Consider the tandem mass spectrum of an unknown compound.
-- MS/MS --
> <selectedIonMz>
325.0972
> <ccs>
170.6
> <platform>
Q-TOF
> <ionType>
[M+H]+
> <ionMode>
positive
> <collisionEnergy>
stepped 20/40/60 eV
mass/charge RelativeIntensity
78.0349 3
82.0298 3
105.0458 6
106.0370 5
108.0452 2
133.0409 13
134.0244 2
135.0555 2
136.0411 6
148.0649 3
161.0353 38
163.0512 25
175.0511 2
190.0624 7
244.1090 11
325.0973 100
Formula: C13H16N4O4S
Structure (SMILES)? Cc1noc2ncc(C(=O)N3CCCC(S(N)(=O)=O)C3)cc12
